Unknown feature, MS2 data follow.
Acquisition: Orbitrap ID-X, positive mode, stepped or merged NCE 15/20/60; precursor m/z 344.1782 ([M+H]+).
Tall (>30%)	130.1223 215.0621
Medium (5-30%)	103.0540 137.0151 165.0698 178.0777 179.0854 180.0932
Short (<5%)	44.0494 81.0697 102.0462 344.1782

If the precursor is [M+H]+, then M = 344.1782 - 1.0073 = 343.1709 Da.
The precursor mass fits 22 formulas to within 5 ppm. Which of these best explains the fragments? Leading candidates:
C16H23F2N3O3 +0.5 ppm, 75%
C21H26ClNO +1.8 ppm, 100%
C20H26NO2P +2.4 ppm, 100%
C11H24ClF2N7O +3.0 ppm, 68%
On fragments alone C21H26ClNO and C20H26NO2P are a draw. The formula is C21H26ClNO (+1.8 ppm, RDBE 9).
Assign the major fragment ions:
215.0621 C14H12Cl+, loss of C7H15NO
180.0932 C14H12+, loss of C7H15ClNO
137.0151 C8H6Cl+, loss of C13H21NO
130.1223 C7H16NO+, loss of C14H11Cl
103.0540 C8H7+, loss of C13H20ClNO
Likely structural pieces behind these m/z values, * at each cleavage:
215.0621 *C(C)(c1ccccc1)c1ccc(Cl)cc1
180.0932 *c1ccc(C(*)(C)c2ccccc2)cc1
137.0151 *C(*)(C)c1ccc(Cl)cc1
130.1223 *OCCC1CCCN1C
Which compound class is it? Diphenylmethanes
Identified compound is clemastine; C21H26ClNO; CN1CCCC1CCOC(C)(c1ccccc1)c1ccc(Cl)cc1
